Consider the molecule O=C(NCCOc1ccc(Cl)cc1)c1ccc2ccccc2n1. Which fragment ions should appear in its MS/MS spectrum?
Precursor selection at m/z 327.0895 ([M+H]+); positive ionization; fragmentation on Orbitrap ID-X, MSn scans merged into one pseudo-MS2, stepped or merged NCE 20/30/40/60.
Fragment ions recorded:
128.0493;0.28, 146.0598;1.00, 155.0256;0.16, 155.0602;0.16, 174.0549;0.14, 199.0863;0.49, 309.0786;0.16, 327.0887;0.75
